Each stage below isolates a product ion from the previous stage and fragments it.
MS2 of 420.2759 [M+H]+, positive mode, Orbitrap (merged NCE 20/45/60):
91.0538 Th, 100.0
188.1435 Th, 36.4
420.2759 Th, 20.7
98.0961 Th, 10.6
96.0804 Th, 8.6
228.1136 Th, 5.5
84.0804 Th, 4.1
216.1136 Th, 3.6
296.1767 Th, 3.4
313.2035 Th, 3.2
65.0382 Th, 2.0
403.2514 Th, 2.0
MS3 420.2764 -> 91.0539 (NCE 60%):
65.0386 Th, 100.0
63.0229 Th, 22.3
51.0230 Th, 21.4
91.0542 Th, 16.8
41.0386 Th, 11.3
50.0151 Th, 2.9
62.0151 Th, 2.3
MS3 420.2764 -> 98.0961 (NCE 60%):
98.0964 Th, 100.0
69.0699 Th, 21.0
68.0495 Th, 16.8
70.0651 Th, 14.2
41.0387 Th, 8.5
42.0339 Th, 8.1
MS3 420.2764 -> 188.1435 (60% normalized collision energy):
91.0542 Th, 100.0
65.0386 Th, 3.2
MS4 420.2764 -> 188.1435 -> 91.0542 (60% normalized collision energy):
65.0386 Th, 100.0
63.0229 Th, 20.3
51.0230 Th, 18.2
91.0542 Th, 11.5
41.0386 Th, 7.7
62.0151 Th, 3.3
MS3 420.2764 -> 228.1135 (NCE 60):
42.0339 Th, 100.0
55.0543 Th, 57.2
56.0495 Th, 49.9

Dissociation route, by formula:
C25H34N5O+ -(C18H27N5O)-> C7H7+
C25H34N5O+ -(C19H22N4O)-> C6H12N+
C25H34N5O+ -(C12H16N4O)-> C13H18N+ -(C6H11N)-> C7H7+
C25H34N5O+ -(C12H20N2)-> C13H14N3O+
Question: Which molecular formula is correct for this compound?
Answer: C25H33N5O
Question: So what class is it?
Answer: Piperidines / Benzylpiperidines
Question: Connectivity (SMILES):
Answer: CC1CN(CC2CCN(Cc3ccccc3)CC2)C(=O)N(c2cccc(C(=N)N)c2)C1
